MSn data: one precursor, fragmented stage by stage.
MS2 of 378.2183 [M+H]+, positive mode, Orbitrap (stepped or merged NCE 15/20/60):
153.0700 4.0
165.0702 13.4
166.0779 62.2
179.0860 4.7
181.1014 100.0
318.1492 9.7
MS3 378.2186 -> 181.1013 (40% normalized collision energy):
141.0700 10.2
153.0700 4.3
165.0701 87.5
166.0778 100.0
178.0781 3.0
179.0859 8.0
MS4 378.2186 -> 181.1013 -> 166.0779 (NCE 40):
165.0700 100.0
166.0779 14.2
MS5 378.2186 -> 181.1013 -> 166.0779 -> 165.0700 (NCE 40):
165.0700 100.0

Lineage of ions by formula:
C23H28N3O2+ -(C9H15N3O2)-> C14H13+ -(CH3)-> C13H10+ -(H)-> C13H9+
Chemical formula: C23H27N3O2. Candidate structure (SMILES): COc1nc(OCc2cccc(-c3ccccc3)c2C)ccc1CNCCN.
